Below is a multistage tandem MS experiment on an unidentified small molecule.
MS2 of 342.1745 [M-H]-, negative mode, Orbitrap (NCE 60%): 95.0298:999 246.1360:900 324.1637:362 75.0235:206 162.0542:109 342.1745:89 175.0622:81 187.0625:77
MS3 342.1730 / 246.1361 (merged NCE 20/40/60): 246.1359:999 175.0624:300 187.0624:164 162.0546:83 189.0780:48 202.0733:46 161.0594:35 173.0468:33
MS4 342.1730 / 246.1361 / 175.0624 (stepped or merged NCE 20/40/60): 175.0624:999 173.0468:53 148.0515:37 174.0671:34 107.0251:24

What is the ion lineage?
C18H21FN5O-, minus C6H5F gives C12H16N5O-, minus C4H9N gives C8H7N4O-
FORMULA	C18H22FN5O
SMILES	Cc1nc(N2CCN(C)CC2)nc(C)c1NC(=O)c1cccc(F)c1
